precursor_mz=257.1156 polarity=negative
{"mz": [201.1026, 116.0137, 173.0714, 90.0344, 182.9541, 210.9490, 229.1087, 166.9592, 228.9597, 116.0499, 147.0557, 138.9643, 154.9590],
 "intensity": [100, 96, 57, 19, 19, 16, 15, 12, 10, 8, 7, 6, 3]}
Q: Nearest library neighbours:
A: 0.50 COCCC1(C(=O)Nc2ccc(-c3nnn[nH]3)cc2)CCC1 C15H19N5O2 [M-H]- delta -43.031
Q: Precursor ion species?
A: [M-H]-
Q: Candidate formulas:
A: C12H14N6O (-0.1 ppm), C14H17F3O (-1.1 ppm), C17H16F2 (+3.4 ppm); 7 CHNOPSFCl formulas within 5 ppm
Q: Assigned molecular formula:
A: C12H14N6O
Q: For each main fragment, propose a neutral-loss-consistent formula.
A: 173.0714 C10H9N2O-; 147.0557 C8H7N2O-; 116.0137 C7H2NO-; 90.0344 C6H4N-
Q: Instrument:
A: Orbitrap ID-X
Q: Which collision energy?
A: NCE 30%
